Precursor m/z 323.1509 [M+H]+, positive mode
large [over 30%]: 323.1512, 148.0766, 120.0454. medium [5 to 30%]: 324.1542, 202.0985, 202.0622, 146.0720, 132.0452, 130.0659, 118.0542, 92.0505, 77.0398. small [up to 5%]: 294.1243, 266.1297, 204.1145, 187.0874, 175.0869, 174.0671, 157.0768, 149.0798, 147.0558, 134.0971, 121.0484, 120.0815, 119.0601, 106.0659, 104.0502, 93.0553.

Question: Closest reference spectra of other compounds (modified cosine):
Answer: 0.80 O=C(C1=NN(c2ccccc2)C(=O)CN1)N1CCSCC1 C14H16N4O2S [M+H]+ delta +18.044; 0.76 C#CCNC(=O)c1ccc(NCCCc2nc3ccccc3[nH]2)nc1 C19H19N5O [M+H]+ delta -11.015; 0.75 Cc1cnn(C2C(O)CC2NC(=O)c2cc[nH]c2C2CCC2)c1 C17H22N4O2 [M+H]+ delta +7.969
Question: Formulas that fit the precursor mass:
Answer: C18H18N4O2 (+2.0 ppm), C13H16F2N8 (-9.2 ppm), C15H19F5N2 (-10.0 ppm); 39 CHNOPSFCl formulas within 10 ppm
Question: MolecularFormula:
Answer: C18H18N4O2
Question: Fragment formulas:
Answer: 202.0985 C11H12N3O+; 148.0766 C9H10NO+; 120.0454 C7H6NO+; 92.0505 C6H6N+; 77.0398 C6H5+
Question: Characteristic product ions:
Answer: 77.0398 = phenyl
Question: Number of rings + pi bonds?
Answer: 12
Question: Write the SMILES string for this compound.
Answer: C1(C(=O)N(CC)c2ccccc2)=NN(c2ccccc2)C(=O)CN1
Question: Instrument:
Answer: Bruker timsTOF Pro 2
Question: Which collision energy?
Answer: 20/40/60 eV combined
Question: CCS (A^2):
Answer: 173.0
